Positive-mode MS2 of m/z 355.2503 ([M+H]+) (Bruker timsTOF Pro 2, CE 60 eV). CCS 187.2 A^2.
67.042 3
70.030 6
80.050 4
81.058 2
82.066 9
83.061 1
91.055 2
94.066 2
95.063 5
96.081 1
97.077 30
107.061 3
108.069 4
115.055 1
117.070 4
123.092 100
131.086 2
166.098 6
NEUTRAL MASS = 354.2420
CANDIDATE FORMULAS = C11H31FN10S (-2.2 ppm), C21H30N4O (+3.0 ppm), C11H28F2N10O (+4.1 ppm), C13H34N6O3S (+4.8 ppm); 22 CHNOPSFCl formulas within 10 ppm
FORMULA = C21H30N4O
GROUPS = urea; benzene ring; pyrazole
SMILES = Cc1nn(C)cc1C(C)NC(=O)NCC1CC(C(C)C)c2ccccc21
